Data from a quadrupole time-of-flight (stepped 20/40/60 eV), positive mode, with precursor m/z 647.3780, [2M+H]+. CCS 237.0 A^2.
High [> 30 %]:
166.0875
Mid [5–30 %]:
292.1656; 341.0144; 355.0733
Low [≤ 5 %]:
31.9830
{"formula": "C16H25N3O4", "precursor_ion": "C32H51N6O8+", "fragments": "292.1656 C15H22N3O3+, 166.0875 C9H12NO2+", "name": "methyl 5-{[4-(2-methoxyacetyl)piperazin-1-yl]methyl}-1,2-dimethyl-1H-pyrrole-3-carboxylate", "smiles": "COCC(=O)N1CCN(Cc2cc(C(=O)OC)c(C)n2C)CC1"}
